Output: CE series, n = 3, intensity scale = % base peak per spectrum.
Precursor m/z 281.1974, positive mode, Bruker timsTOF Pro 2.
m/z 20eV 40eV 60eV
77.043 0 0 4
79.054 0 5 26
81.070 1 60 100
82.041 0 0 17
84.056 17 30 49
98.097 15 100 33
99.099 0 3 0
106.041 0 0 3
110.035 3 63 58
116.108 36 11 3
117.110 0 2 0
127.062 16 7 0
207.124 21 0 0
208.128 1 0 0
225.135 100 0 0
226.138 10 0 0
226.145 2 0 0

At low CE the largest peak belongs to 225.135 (C10H17N4O2+); by high CE, 81.070 (C6H9+) is largest.
{"adduct": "[M+H]+", "formula": "C14H24N4O2", "smiles": "CC(C)(C)n1nccc1NC(=O)NC1CCCCC1O"}
